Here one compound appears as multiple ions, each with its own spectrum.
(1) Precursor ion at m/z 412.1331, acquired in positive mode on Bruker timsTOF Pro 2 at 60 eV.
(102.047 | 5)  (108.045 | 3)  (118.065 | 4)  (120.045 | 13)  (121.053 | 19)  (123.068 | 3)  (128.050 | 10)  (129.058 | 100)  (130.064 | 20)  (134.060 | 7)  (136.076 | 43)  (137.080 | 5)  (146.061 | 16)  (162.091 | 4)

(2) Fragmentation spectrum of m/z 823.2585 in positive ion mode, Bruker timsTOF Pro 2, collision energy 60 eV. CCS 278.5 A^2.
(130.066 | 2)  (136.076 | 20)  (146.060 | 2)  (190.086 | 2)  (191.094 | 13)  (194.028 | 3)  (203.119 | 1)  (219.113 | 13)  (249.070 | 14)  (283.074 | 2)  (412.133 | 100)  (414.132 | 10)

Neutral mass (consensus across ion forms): 411.1258 from 412.1331 as [M+H]+, 411.1256 from 823.2585 as [2M+H]+
Which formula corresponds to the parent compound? C21H21N3O4S
Peak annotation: from the [2M+H]+ precursor, 412.133 C21H22N3O4S+; 219.113 C12H15N2O2+; 194.028 C9H8NO2S+; 136.076 C8H10NO+
Top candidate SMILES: COc1ccccc1N1CCC(N(C)S(=O)(=O)c2cccc3cnccc23)C1=O
